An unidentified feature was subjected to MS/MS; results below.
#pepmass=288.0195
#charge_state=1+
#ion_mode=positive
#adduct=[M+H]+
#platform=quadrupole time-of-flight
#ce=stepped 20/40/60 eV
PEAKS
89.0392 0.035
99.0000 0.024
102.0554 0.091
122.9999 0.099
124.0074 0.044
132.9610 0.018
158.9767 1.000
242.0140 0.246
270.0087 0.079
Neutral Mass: 287.0116
Precursor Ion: C12H12Cl2NO3+
Fragments: 270.0087 C12H10Cl2NO2+; 242.0140 C11H10Cl2NO+; 158.9767 C7H5Cl2+; 122.9999 C7H4Cl+; 102.0554 C4H8NO2+
Neutral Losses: H2O (water) to 270.0087; CH2O2 (formic acid (or H2O + CO)) to 242.0140
Formula: C12H11Cl2NO3
Rdbe: 7
Groups: carboxylic acid, amide, benzene ring, aryl chloride
Name: 1-[2-(2,6-dichlorophenyl)acetamido]cyclopropane-1-carboxylic acid
Smiles: C1(NC(=O)Cc2c(Cl)cccc2Cl)(C(=O)O)CC1
